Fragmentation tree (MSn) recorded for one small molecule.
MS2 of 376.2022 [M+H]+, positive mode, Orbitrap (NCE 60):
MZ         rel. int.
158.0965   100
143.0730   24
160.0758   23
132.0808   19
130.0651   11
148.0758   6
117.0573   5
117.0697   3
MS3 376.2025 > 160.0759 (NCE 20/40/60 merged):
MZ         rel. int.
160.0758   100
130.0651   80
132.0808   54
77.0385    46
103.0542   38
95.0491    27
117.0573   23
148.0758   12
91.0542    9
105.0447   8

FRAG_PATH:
C23H26N3O2+ -(C13H16N2O)-> C10H10NO+
Formula	C23H25N3O2
Smiles	COc1cccc2ccn(CCC(=O)NCCc3cn(C)c4ccccc34)c12
Name	3-(7-methoxy-1H-indol-1-yl)-N-[2-(1-methyl-1H-indol-3-yl)ethyl]propanamide
